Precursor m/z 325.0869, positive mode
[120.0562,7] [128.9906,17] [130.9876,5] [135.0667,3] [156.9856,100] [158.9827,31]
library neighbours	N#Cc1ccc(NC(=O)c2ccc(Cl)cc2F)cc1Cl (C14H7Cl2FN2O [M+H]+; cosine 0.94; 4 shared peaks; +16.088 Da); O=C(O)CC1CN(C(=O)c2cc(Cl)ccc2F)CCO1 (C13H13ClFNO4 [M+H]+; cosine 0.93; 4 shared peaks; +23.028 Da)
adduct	[M+H]+
neutral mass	324.0789
formula	C14H14ClFN4O2
precursor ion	C14H15ClFN4O2+
rdbe	9
smiles	COC1CC(c2ncn[nH]2)N(C(=O)c2ccc(F)c(Cl)c2)C1
instrument	Bruker timsTOF Pro 2
collision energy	40 eV
ccs	171.3
